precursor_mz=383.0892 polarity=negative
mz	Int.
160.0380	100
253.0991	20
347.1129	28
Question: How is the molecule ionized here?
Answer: [M+Cl]-
Question: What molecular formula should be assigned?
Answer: C17H15F3N4O
Question: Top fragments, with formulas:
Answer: 347.1129 C17H14F3N4O-, 160.0380 C7H5F3N-
Question: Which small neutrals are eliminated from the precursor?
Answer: ClH (hydrogen chloride) to 347.1129
Question: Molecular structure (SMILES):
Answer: Cc1nc2cc(NC(=O)Nc3cccc(C(F)(F)F)c3)ccc2n1C
Question: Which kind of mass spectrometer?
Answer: Orbitrap ID-X
Question: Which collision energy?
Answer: NCE 20
